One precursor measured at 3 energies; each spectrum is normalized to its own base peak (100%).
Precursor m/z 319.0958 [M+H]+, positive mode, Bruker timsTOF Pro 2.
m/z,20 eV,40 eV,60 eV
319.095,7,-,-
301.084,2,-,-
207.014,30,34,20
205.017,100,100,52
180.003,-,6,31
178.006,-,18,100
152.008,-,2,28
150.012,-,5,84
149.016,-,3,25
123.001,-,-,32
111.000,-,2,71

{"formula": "C15H15ClN4O2", "smiles": "N1C(=O)CCC1CNC(=O)c1c[nH]nc1-c1cccc(Cl)c1"}
